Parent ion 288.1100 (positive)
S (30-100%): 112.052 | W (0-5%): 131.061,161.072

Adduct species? [M+H]+
Which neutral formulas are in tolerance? C8H16F3N5OS (-0.1 ppm), C11H18N3O4P (-2.7 ppm), C13H13N5O3 (+3.1 ppm); 31 CHNOPSFCl formulas within 10 ppm
Assigned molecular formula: C13H13N5O3
What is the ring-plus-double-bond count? 10
Moieties: methoxy; benzene ring
Report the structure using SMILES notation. COc1cccc(-c2noc(Cn3ncn(C)c3=O)n2)c1
Instrument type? Bruker timsTOF Pro 2
CE: 40 eV
CCS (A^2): 164.2
